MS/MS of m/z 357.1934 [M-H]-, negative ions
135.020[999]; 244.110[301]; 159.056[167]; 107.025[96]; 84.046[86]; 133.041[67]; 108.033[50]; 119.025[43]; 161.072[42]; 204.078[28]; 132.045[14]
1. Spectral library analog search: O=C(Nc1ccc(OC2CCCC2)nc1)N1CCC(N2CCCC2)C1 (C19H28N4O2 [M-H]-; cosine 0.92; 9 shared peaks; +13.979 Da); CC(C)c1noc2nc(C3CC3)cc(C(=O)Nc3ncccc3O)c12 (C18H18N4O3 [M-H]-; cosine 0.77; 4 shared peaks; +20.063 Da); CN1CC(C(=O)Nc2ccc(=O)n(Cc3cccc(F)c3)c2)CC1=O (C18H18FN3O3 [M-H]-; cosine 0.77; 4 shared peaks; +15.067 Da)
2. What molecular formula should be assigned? C19H26N4O3
3. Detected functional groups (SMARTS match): lactam, urea, pyridine, pyrrolidine
4. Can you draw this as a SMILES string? O=C(Nc1ccc(OC2CCCC2)nc1)N1CCC(N2CCCC2=O)C1
5. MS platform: Bruker timsTOF Pro 2
6. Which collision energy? 60 eV
7. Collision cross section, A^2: 200.5
